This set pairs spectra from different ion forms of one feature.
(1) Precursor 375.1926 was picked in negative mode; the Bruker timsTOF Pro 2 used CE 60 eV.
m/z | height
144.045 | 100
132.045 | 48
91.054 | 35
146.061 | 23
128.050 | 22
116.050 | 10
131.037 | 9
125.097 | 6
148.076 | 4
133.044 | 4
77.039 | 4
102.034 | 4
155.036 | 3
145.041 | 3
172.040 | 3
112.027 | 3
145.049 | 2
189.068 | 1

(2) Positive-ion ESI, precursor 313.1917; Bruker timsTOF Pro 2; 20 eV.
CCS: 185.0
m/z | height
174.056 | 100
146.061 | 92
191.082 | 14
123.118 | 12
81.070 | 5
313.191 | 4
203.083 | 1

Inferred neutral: 330.1944 from 375.1926 as [M+HCOO]-; 330.1950 from 313.1917 as [M+H-H2O]+
Q: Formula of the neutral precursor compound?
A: C19H26N2O3
Q: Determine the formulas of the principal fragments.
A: from the [M+HCOO]- precursor, 146.061 C9H8NO-, 144.045 C9H6NO-, 132.045 C8H6NO-, 128.050 C9H6N-, 91.054 C7H7-
Q: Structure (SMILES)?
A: CC(O)(CNC(=O)CN1Cc2ccccc2C1=O)C1CCCCC1
